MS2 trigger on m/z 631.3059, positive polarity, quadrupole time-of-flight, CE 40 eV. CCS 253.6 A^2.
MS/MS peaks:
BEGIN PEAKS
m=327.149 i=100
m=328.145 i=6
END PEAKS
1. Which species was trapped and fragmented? [2M+Na]+
2. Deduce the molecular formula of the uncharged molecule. C17H21FN2O2
